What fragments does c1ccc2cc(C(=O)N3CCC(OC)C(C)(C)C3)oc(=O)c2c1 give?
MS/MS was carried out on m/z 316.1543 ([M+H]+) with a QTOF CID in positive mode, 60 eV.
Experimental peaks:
89.0389	100
96.0810	4
117.0342	11
145.0290	9
